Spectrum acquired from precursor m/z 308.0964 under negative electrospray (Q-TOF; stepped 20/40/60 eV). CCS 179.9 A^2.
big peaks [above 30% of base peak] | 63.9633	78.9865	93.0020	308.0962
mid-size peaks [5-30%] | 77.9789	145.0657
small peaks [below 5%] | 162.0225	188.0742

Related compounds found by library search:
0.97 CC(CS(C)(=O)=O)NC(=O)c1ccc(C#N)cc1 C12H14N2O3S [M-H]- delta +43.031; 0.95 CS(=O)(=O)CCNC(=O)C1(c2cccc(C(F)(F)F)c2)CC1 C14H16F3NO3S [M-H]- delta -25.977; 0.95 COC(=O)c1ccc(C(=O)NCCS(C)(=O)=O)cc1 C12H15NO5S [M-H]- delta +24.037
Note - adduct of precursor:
[M-H]-
Top-ranked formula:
C15H19NO4S
2D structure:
Cc1cc2cc(C(=O)NC(C)CS(C)(=O)=O)oc2cc1C
